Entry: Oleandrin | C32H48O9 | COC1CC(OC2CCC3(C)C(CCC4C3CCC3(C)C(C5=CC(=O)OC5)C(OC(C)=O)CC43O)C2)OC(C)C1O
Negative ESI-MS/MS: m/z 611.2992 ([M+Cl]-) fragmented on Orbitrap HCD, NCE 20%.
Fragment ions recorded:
M/Z, intensity, Ion
59.013, 0.93, C2H3O2-
497.289, 0.80, 
515.301, 1.00, C30H43O7-
611.298, 0.94, 
